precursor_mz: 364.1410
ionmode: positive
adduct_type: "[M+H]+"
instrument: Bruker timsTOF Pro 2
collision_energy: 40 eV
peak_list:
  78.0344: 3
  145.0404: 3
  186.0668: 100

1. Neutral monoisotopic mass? 363.1331
2. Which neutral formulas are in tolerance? C18H25Cl2F2N (+1.4 ppm), C19H17N5O3 (+1.6 ppm), C10H26ClN5O5S (-1.6 ppm), C12H25F3N3O2PS (-5.5 ppm), C16H27ClNO4P (-8.0 ppm); 84 CHNOPSFCl formulas within 10 ppm
3. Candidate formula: C19H17N5O3
4. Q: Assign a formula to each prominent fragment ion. 186.0668 C10H8N3O+; 145.0404 C8H5N2O+
5. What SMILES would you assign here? COCc1nc2cc(NC(=O)c3cnn(-c4ccccn4)c3C)ccc2o1
